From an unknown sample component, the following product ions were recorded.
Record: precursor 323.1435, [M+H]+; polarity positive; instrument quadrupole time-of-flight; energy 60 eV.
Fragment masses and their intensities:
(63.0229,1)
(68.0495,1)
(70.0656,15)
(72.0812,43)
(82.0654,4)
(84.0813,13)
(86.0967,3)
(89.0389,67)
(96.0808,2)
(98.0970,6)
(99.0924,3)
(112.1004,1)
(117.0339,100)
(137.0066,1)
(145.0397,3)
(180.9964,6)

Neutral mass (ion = [M+H]+): 323.1435 - 1.0073 = 322.1362 Da.
Mass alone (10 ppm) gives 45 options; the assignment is C16H22N2O3S, error +3.4 ppm, RDBE 7.
Breaking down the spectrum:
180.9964 C8H5O3S+, loss of C8H18N2
117.0339 C8H5O+, loss of C8H18N2O2S
99.0924 C5H11N2+, loss of C11H12O3S
98.0970 C6H12N+, loss of C10H11NO3S
89.0389 C7H5+, loss of C9H18N2O3S
84.0813 C5H10N+, loss of C11H13NO3S
82.0654 C5H8N+, loss of C11H15NO3S
72.0812 C4H10N+, loss of C12H13NO3S
70.0656 C4H8N+, loss of C12H15NO3S
Structural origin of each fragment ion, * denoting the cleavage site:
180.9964 *S(=O)(=O)c1cccc2ccoc12
117.0339 *c1cccc2ccoc12
98.0970 *CN(C)CC(*)CC
With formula C16H22N2O3S, the structure that explains the spectrum is CCC1CN(C)CCCN1S(=O)(=O)c1cccc2ccoc12.
